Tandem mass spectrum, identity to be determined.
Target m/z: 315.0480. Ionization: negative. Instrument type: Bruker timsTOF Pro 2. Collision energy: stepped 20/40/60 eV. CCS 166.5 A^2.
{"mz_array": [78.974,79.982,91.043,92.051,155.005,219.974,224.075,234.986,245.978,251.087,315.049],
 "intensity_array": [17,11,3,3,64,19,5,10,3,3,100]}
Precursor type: [M-H]-
MolecularFormula: C12H16N2O4S2
Which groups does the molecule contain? sulfonamide, benzene ring
Canonical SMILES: CC1=CCN(S(=O)(=O)c2cccc(S(N)(=O)=O)c2)CC1
